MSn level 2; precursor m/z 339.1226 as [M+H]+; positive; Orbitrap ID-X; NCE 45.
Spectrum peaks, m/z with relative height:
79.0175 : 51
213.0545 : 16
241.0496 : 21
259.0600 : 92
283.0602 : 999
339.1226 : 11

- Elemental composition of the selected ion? C20H19O5+
- Interpreted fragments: 283.0602 C16H11O5+
- State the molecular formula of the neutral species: C20H18O5
- double_bond_equivalents: 12
- What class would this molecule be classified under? Phenylpropanoids and polyketides / Isoflavonoids
- Biosynthetic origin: Shikimates and Phenylpropanoids; Isoflavonoids
- Connectivity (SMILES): CC(C)=CCc1c(O)cc(O)c2c(=O)c(-c3ccc(O)cc3)coc12
- Which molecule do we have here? Lupiwighteone
- Organism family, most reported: Fabaceae
